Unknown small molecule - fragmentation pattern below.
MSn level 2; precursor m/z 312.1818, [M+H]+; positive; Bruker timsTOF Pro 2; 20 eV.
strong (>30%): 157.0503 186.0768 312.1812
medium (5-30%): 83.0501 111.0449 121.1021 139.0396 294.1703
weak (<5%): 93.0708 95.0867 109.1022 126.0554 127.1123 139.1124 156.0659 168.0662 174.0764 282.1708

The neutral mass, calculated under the [M+H]+ assumption, is 312.1818 - 1.0073 = 311.1745 Da.
For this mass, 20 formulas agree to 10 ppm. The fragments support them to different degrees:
C9H25N7O3S +1.8 ppm, 80%
C16H25NO5 +4.0 ppm, 99%
C14H27F2NO2S +4.7 ppm, 91%
C11H26ClN5O3 +6.8 ppm, 73%
C17H26FNOS +8.4 ppm, 21%
Fragment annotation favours C16H25NO5, with a +4.0 ppm error and RDBE of 5.
The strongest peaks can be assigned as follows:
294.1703 C16H24NO4+, loss of water (H2O)
186.0768 C8H12NO4+, loss of C8H14O
157.0503 C7H9O4+, loss of C9H17NO
139.0396 C7H7O3+, loss of C9H19NO2
121.1021 C9H13+, loss of C7H13NO5
111.0449 C6H7O2+, loss of C10H19NO3
83.0501 C5H7O+, loss of C11H19NO4
Cleavage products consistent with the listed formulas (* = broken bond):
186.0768 *CNC(=O)C1=CC(O)C(O)C(O)C1
157.0503 *C(=O)C1=CC(O)C(O)C(O)C1
Output: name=(3R,4S,5R)-N-[(2-cyclopropyl-3-methyloxolan-3-yl)methyl]-3,4,5-trihydroxycyclohex-1-ene-1-carboxamide; formula=C16H25NO5; smiles=C1(O)CC(C(=O)NCC2(C)CCOC2C2CC2)=CC(O)C1O
